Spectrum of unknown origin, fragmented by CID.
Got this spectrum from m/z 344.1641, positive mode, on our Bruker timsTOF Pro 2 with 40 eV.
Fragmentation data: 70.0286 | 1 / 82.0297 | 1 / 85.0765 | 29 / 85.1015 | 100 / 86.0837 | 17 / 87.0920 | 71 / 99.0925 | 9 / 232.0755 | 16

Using [M+H]+, the arithmetic 344.1641 - 1.0073 gives 343.1568 Da for M.
Accurate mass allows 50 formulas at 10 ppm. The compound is C15H25N3O4S (+0.7 ppm, 5 rings plus double bonds).
Reading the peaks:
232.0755 C8H14N3O3S+, loss of C7H12O
87.0920 C4H11N2+, loss of C11H15NO4S
86.0837 C4H10N2+, loss of C11H16NO4S
85.1015 C6H13+, loss of C9H13N3O4S
85.0765 C4H9N2+, loss of C11H17NO4S
Fragments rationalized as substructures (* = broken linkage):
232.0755 *N1CCN(S(=O)(=O)Cc2ccon2)CC1
87.0920 *N1CCN(*)CC1
86.0837 *N1CCN(*)CC1
85.1015 *C(C)(C)C(C)C
Taken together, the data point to 2,2,3-trimethyl-1-{4-[(1,2-oxazol-3-yl)methanesulfonyl]piperazin-1-yl}butan-1-one (C15H25N3O4S; CC(C)C(C)(C)C(=O)N1CCN(S(=O)(=O)Cc2ccon2)CC1).
